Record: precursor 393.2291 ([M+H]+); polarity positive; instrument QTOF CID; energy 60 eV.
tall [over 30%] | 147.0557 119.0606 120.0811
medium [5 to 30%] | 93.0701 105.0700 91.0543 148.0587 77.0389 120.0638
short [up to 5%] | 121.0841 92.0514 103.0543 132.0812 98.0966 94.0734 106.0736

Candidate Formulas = C23H28N4O2 (+1.5 ppm), C15H33ClN8S (-4.9 ppm), C14H31F3N4O5 (-7.2 ppm), C16H33N4O5P (+7.6 ppm); 55 CHNOPSFCl formulas within 10 ppm
Formula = C23H28N4O2
Fragments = 147.0557 C8H7N2O+, 120.0811 C8H10N+, 119.0606 C7H7N2+
Rdbe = 12
Smiles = c1ccc2[nH]c(=O)n(CC(=O)NCc3ccccc3CN3CCCC(C)C3)c2c1
